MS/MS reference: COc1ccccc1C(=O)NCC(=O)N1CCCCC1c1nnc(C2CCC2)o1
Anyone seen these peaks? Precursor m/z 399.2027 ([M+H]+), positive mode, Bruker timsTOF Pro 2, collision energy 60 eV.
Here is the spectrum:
S (over 30%) at m/z 135.045.
M (5 to 30%) at m/z 77.039,84.082.
W (up to 5%) at m/z 92.026.
CCS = 198.4
